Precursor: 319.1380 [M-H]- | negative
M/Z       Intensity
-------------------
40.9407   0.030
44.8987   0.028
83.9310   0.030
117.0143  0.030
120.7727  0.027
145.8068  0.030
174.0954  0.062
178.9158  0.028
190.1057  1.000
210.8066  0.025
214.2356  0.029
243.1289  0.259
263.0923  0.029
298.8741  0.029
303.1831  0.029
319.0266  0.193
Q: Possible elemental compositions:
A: C16H18F2N4O (+1.3 ppm), C15H22F2O5 (+5.5 ppm), C11H24F3N2O3P (-7.5 ppm), C15H28O3S2 (-8.5 ppm), C15H26Cl2N2O (+9.6 ppm); 38 CHNOPSFCl formulas within 10 ppm
Q: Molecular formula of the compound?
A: C16H18F2N4O
Q: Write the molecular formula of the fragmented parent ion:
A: C16H17F2N4O-
Q: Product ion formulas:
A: 117.0143 C8H2F-
Q: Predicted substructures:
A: amide; benzene ring; aryl fluoride
Q: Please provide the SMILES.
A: O=C(Cn1ccnn1)NCC1(c2ccc(F)cc2F)CCCC1
Q: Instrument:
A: Bruker timsTOF Pro 2
Q: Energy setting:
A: stepped 20/40/60 eV
Q: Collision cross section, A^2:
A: 178.4
